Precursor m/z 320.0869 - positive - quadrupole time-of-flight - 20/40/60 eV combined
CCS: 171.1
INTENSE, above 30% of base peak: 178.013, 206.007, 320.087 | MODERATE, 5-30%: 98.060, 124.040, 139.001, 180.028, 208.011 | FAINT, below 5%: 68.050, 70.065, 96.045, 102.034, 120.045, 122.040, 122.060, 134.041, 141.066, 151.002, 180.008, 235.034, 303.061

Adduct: [M+H]+
For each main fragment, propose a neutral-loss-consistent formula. 206.007 C10H5FNOS+; 180.028 C9H7FNS+; 178.013 C9H5FNS+
The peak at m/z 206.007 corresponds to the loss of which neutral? C5H10N2O
Formula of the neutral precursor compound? C15H14FN3O2S
Any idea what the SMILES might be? NC(=O)C1CCN(C(=O)c2cnc(-c3ccccc3F)s2)C1
